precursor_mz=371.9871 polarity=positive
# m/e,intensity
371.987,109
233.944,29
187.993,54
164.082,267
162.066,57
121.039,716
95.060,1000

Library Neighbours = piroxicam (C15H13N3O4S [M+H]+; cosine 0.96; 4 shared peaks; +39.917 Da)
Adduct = [M+H]+
Neutral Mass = 370.9801
Formula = C13H10ClN3O4S2
Fragments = 164.082 C8H10N3O+, 121.039 C6H5N2O+, 95.060 C5H7N2+
Class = Organic acids and derivatives > Carboxylic acids and derivatives > Amino acids, peptides, and analogues
Name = Lornoxicam
Smiles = CN1C(C(=O)Nc2ccccn2)=C(O)c2sc(Cl)cc2S1(=O)=O
Instrument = Orbitrap ID-X
Collision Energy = 20% (normalized)
